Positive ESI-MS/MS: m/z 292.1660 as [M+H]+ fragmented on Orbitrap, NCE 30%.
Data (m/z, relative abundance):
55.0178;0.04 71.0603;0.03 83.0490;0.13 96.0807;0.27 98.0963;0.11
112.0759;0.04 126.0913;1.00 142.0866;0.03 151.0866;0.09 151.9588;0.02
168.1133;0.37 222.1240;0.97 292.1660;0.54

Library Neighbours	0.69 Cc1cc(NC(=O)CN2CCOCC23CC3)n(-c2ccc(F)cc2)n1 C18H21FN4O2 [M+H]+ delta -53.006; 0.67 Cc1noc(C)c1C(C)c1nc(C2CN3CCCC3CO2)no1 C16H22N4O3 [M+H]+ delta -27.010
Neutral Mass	291.1583
Formula	C15H21N3O3
Fragments	222.1240 C11H16N3O2+; 168.1133 C8H14N3O+; 151.0866 C8H11N2O+; 126.0913 C7H12NO+; 98.0963 C6H12N+; 96.0807 C6H10N+; 83.0490 C5H7O+; 55.0178 C3H3O+
Smiles	C1(c2noc(C3CC34CCOC4)n2)CN2CCCC2CO1
